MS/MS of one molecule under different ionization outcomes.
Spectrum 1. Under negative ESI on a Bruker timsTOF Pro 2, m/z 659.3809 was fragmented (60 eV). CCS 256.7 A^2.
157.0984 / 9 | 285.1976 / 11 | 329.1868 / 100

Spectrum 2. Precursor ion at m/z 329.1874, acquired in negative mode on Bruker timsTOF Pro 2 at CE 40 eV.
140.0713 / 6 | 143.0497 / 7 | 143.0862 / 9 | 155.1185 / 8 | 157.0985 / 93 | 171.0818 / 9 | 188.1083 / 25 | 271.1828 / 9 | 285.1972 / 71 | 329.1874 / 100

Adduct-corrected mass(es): 330.1941 from 659.3809 as [2M-H]-; 330.1947 from 329.1874 as [M-H]-.
FORMULA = C19H26N2O3
FRAGMENTS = from the [M-H]- precursor, 285.1972 C18H25N2O-; 271.1828 C17H23N2O-; 188.1083 C12H14NO-; 171.0818 C12H11O-; 157.0985 C7H13N2O2-
SMILES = O=C(O)CN1CCC(NC(=O)CC2CCCc3ccccc32)CC1
NAME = 2-{4-[2-(1,2,3,4-tetrahydronaphthalen-1-yl)acetamido]piperidin-1-yl}acetic acid
